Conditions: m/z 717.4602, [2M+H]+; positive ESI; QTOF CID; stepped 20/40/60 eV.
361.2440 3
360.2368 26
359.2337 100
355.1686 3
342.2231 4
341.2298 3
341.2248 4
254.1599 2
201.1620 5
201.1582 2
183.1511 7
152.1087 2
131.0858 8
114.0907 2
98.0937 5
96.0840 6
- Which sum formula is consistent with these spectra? C21H30N2O3
- PRECURSOR_FORMULA: C42H61N4O6+
- Report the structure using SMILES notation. O=C(C1CCCc2ccccc21)N1CCC(O)(CN2CCOCC2)CC1
